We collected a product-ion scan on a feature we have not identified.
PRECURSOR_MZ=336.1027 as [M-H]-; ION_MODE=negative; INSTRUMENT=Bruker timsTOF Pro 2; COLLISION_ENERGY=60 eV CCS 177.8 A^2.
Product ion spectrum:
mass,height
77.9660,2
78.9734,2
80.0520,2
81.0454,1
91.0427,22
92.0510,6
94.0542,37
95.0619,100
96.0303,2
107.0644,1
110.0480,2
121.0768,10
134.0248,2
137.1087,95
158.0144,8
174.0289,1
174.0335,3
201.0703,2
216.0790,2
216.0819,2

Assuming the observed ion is [M-H]-, M is 336.1027 + 1.0073 = 337.1100 Da.
Even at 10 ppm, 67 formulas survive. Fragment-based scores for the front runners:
C15H19N3O4S +1.0 ppm, 100%
C12H20FN3O5S -2.4 ppm, 100%
C10H20ClN7O2S +3.6 ppm, 100%
C9H20N7O3PS +4.1 ppm, 100%
C11H18F2N5O3P -4.6 ppm, 100%
Coverage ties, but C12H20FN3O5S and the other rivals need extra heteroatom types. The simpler C15H19N3O4S is right (+1.0 ppm; RDBE 8).
Observed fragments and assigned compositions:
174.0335 C5H8N3O2S-, loss of C10H10O2
158.0144 C5H6N2O2S-, loss of C10H12NO2
137.1087 C8H13N2-, loss of C7H5NO4S
121.0768 C7H9N2-, loss of C8H9NO4S
95.0619 C5H7N2-, loss of C10H11NO4S
94.0542 C5H6N2-, loss of C10H12NO4S
92.0510 C6H6N-, loss of C9H12N2O4S
91.0427 C6H5N-, loss of C9H13N2O4S
Bond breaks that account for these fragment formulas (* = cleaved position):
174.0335 *NS(=O)(=O)c1c(C)nn(*)c1C
158.0144 *n1nc(C)c(S(*)(=O)=O)c1C
137.1087 *c1c(C)nn(C(C)C)c1C
95.0619 *c1c(C)nn(*)c1C
These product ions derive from O=S(=O)(Nc1cccc(C(=O)O)c1)c1c(C)nn(C(C)C)c1C, molecular formula C15H19N3O4S.
